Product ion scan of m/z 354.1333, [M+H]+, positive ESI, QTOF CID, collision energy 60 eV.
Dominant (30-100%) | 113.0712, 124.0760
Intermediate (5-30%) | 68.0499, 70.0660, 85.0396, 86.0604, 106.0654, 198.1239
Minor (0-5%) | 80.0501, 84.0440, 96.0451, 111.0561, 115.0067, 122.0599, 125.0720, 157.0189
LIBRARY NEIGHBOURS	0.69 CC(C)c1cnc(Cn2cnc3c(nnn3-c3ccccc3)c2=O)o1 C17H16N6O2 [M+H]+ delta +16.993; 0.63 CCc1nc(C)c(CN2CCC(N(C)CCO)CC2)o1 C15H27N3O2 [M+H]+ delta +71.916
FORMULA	C15H20ClN5O3
FRAGMENTS	124.0760 C7H10NO+; 113.0712 C5H9N2O+; 68.0499 C4H6N+
SMILES	CCn1cc(OC2CN(C(=O)CCn3cc(Cl)cn3)CC2O)cn1
